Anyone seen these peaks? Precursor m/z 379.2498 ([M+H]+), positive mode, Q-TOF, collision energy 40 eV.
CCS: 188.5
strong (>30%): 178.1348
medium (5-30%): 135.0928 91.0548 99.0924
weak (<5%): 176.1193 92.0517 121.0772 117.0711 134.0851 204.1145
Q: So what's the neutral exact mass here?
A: 378.2420
Q: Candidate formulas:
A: C20H39FOS2 (-0.3 ppm), C23H30N4O (+1.5 ppm), C15H34N6O3S (+3.2 ppm); 29 CHNOPSFCl formulas within 10 ppm
Q: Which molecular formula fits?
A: C23H30N4O
Q: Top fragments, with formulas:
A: 178.1348 C10H16N3+, 176.1193 C10H14N3+, 135.0928 C8H11N2+, 99.0924 C5H11N2+, 91.0548 C7H7+
Q: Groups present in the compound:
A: tertiary amine, urea, benzene ring, pyridine, piperazine
Q: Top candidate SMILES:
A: O=C(NC(CC1CCC1)c1ccccc1)N1CCN(Cc2ccccn2)CC1
